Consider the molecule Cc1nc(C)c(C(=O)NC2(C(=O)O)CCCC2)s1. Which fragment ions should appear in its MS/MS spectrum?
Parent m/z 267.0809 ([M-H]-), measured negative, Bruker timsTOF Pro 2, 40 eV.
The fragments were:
(112.0234, 360), (111.0456, 41), (110.0612, 56), (70.9956, 999)
